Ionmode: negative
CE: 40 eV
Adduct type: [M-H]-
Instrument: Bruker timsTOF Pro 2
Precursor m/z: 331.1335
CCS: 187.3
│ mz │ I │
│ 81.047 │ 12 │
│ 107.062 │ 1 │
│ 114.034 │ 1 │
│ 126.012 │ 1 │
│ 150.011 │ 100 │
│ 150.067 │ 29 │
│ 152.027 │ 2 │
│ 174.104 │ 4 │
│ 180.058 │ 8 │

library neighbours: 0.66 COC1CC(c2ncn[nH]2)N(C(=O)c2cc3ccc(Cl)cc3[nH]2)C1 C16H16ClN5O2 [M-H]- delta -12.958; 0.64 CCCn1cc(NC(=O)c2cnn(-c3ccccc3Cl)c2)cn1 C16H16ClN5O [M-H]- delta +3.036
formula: C17H21ClN4O
fragments: 150.067 C7H8N3O-; 150.011 C8H5ClN-; 81.047 C4H5N2-
smiles: Cc1cc(C(=O)N2CCN(c3ccc(Cl)cc3)CC2(C)C)[nH]n1
name: 4-(4-chlorophenyl)-2,2-dimethyl-1-(3-methyl-1H-pyrazole-5-carbonyl)piperazine
